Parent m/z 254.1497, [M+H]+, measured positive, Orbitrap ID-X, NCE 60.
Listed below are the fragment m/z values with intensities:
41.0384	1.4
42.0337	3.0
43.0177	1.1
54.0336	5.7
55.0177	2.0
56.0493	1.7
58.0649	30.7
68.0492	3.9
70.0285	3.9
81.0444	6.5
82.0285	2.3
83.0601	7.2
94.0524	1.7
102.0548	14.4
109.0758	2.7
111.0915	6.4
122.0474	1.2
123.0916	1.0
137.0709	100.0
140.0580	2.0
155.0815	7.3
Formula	C12H19N3O3
Smiles	CCc1cc(C(=O)N(CC)CCC(=O)O)n(C)n1
